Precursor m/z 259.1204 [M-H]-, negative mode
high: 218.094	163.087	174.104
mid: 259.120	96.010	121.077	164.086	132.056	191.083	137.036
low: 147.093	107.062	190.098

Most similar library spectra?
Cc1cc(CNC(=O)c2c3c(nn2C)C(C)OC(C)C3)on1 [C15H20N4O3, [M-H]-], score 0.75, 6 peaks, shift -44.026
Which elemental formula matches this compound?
C13H16N4O2
Structure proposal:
Cc1cc(CNC(=O)c2cc(C3CC3)n(C)n2)on1
Which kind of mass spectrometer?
Bruker timsTOF Pro 2
Collision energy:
20 eV
Collision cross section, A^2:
168.0
